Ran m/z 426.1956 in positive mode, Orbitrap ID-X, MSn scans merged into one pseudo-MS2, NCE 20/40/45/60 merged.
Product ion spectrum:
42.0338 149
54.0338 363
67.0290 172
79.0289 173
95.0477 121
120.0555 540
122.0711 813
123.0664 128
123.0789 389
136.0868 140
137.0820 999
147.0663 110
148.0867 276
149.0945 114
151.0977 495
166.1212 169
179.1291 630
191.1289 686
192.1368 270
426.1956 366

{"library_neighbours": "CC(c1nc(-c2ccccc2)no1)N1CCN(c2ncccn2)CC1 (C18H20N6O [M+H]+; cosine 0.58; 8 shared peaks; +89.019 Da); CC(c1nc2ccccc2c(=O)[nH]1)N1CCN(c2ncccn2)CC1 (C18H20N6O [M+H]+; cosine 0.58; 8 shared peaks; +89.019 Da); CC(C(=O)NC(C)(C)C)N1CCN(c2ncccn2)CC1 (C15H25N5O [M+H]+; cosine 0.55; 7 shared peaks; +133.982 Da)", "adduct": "[M+H]+", "neutral_mass": "425.1885", "formula": "C22H27N5O2S", "fragments": "191.1289 C10H15N4+, 137.0820 C6H9N4+, 122.0711 C6H8N3+", "rdbe": "12", "smiles": "S(=O)(=O)(c1ccc2ccccc2c1)N1CCN(c2ccc(N(CC)CC)nn2)CC1"}
